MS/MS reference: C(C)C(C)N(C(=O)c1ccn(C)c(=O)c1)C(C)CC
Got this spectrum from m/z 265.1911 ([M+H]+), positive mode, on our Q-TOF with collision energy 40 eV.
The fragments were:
72.0814 21 C4H10N+
108.0453 49 C6H6NO+
109.0530 90 C6H7NO+
110.0609 344 C6H8NO+
125.0718 38 C6H9N2O+
126.0561 41
138.0556 27 C7H8NO2+
153.0669 999 C7H9N2O2+
209.1290 202 C11H17N2O2+
CCS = 167.7
